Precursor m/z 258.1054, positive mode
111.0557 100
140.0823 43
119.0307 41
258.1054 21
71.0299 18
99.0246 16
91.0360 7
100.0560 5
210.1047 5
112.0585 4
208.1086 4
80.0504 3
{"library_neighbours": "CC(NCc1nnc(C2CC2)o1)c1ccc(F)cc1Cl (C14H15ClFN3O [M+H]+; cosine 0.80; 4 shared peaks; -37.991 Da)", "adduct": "[M+H]+", "candidate_formulas": "C11H13F2N3O2 (+2.1 ppm), C10H18ClF2NO2 (-5.0 ppm), C8H20ClN3O2S (+6.4 ppm), C14H12FN3O (+6.5 ppm); 16 CHNOPSFCl formulas within 10 ppm", "formula": "C11H13F2N3O2", "smiles": "Cc1noc(C2CN(C(=O)C3C(C)C3(F)F)C2)n1", "instrument": "Bruker timsTOF Pro 2", "collision_energy": "20/40/60 eV combined", "ccs": "157.4"}
